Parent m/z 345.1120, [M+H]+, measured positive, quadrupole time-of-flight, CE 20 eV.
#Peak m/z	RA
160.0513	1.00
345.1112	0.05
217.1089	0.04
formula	C17H17ClN4O2
smiles	Cc1nn2cccnc2c1C(=O)NCC(C)Oc1ccc(Cl)cc1
name	N-[2-(4-chlorophenoxy)propyl]-2-methylpyrazolo[1,5-a]pyrimidine-3-carboxamide
